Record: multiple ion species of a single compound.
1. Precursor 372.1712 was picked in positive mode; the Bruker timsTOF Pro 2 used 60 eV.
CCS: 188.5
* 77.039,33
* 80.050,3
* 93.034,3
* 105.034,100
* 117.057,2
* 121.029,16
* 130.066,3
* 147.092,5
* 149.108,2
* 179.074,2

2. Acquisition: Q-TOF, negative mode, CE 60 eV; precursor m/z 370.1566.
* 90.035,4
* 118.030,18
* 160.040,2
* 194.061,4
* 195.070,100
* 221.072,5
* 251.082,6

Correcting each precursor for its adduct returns 371.1639 from 372.1712 as [M+H]+; 371.1639 from 370.1566 as [M-H]-.
Q: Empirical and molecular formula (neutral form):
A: C23H21N3O2
Q: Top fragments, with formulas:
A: from the [M+H]+ precursor, 147.092 C9H11N2+, 130.066 C9H8N+, 105.034 C7H5O+, 77.039 C6H5+
Q: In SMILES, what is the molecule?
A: O=C(Nc1ccc(C(=O)N2CCCC2c2cccnc2)cc1)c1ccccc1
